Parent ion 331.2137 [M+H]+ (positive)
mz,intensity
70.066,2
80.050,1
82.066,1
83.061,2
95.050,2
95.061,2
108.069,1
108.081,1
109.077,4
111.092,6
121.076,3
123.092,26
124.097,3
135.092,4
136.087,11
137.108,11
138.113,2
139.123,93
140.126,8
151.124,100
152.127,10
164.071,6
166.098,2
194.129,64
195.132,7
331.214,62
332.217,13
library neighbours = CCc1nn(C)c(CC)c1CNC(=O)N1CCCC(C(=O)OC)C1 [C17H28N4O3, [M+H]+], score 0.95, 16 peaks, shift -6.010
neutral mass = 330.2056
candidate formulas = C18H26N4O2 (+2.6 ppm), C17H30O6 (+6.6 ppm), C11H23FN10O (+7.2 ppm); 20 CHNOPSFCl formulas within 10 ppm
formula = C18H26N4O2
fragments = 194.129 C10H16N3O+, 164.071 C9H10NO2+, 151.124 C9H15N2+, 139.123 C8H15N2+, 137.108 C8H13N2+, 136.087 C7H10N3+, 123.092 C7H11N2+, 111.092 C6H11N2+
smiles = c12ccoc1CCCN(C(=O)NCc1c(CC)nn(C)c1CC)C2
instrument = Bruker timsTOF Pro 2
collision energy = 20/40/60 eV combined
ccs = 180.3
